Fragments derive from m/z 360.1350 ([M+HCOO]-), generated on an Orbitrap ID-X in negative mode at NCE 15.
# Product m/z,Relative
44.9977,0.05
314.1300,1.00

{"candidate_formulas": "C20H17N3O (-1.2 ppm), C11H23ClFN3O4 (+2.2 ppm), C10H23FN3O5P (+2.7 ppm), C9H19F2N5O5 (+4.4 ppm); 18 CHNOPSFCl formulas within 5 ppm", "formula": "C20H17N3O", "smiles": "O=C(CCc1ccc2ccccc2n1)Nc1cccc2cc[nH]c12"}
